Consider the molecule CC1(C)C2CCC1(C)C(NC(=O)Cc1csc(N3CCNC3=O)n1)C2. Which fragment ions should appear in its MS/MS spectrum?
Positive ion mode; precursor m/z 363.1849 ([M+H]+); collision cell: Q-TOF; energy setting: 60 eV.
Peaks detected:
S (> 30 %): 81.071 [C6H9+],95.086 [C7H11+],182.039 [C7H8N3OS+]
M (5–30 %): 67.055 [C5H7+],77.039,79.055 [C6H7+],110.072,138.067,154.044 [C6H8N3S+],210.034
W (≤ 5 %): 93.070 [C7H9+],109.102 [C8H13+],137.133 [C10H17+],139.033 [C6H7N2S+]
